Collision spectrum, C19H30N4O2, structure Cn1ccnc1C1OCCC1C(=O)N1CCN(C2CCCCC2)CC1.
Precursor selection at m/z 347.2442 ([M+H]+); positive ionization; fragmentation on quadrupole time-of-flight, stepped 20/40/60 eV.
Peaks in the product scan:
109.040 → 3 [C5H5N2O+]
111.056 → 6 [C5H7N2O+]
113.072 → 8 [C5H9N2O+]
133.077 → 4 [C8H9N2+]
135.093 → 2 [C8H11N2+]
161.072 → 3 [C9H9N2O+]
169.171 → 2 [C10H21N2+]
179.083 → 50 [C9H11N2O2+]
181.098 → 3 [C9H13N2O2+]
195.150 → 6 [C11H19N2O+]
222.124 → 3 [C11H16N3O2+]
347.245 → 100 [C19H31N4O2+]
